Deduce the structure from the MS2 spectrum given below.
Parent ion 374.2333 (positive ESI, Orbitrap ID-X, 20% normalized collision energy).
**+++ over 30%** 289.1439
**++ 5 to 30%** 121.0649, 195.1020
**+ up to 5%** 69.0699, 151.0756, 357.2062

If [M+NH4]+ is correct, the neutral compound is 374.2333 - 18.0338 = 356.1995 Da.
5 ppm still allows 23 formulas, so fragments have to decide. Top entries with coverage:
C15H28N6O2S +0.1 ppm, 100%
C22H28O4 +2.0 ppm, 100%
C10H29ClN10S +2.5 ppm, 100%
Rather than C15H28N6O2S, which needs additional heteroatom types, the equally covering C22H28O4 is selected (+2.0 ppm, RDBE 9).
Here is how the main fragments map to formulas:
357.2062 C22H29O4+, loss of ammonia from the adduct (H3N)
289.1439 C17H21O4+, loss of C5H11N
195.1020 C11H15O3+, loss of C11H17NO
121.0649 C8H9O+, loss of C14H23NO3; methoxybenzyl
Compound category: Stilbenes
Result: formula C22H28O4, SMILES COc1cc(CCc2ccc(OCC=C(C)C)cc2)cc(OC)c1OC
